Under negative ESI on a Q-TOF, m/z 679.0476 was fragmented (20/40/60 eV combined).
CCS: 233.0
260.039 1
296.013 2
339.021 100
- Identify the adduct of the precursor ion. [2M-H]-
- Neutral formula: C14H13ClN2O4S
- Output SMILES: COc1ccc(Cl)cc1S(=O)(=O)Nc1ccccc1C(N)=O
